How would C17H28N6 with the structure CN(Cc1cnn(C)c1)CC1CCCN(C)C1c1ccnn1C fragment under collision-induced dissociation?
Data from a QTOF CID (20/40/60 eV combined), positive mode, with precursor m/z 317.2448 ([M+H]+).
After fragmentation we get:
strong (>30%): 95.061 [C5H7N2+]
medium (5-30%): 138.104 [C7H12N3+] 274.203 [C15H24N5+] 317.245 [C17H29N6+]
CCS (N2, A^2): 173.8
